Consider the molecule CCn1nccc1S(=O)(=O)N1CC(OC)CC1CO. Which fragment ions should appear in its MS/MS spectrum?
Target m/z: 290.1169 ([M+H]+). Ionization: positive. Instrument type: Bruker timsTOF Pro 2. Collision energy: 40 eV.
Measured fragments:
68.050 / 11.3 = C4H6N+
80.050 / 29.3 = C5H6N+
82.066 / 21.9 = C5H8N+
97.077 / 6.7 = C5H9N2+
98.061 / 8.3 = C5H8NO+
99.002 / 15.0 = C3H3N2S+
100.076 / 23.7 = C5H10NO+
111.056 / 9.3
114.997 / 22.9 = C3H3N2OS+
130.992 / 100.0 = C3H3N2O2S+
149.002 / 7.9
159.023 / 20.3 = C5H7N2O2S+
CCS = 160.8
